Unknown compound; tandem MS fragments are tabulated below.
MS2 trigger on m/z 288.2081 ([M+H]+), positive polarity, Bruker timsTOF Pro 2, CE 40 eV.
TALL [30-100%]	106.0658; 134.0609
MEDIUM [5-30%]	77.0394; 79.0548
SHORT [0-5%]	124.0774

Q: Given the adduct [M+H]+, what is the neutral mass? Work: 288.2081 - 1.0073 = 287.2008 Da.
Got 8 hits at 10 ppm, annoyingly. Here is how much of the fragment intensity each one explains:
C14H26FN3O2 -0.3 ppm, 100%
C17H25N3O +3.7 ppm, 100%
C7H23F2N9O +5.1 ppm, 54%
C10H22FN9 +9.1 ppm, 54%
Candidate C17H25N3O preferred (+3.7 ppm, RDBE 7); candidates such as C14H26FN3O2 achieve the same coverage only with more heteroatom kinds.
Consistent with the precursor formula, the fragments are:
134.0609 C8H8NO+, loss of C9H18N2
106.0658 C7H8N+, loss of C10H18N2O
79.0548 C6H7+, loss of C11H19N3O
77.0394 C6H5+, loss of C11H21N3O
Give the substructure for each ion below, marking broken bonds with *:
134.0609 *C(=O)c1ccc(C)nc1C
106.0658 *c1ccc(C)nc1C
The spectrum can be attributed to N-(cyclopropylmethyl)-1-(2,6-dimethylpyridine-3-carbonyl)piperidin-4-amine, C17H25N3O, n1c(C)ccc(C(=O)N2CCC(NCC3CC3)CC2)c1C.
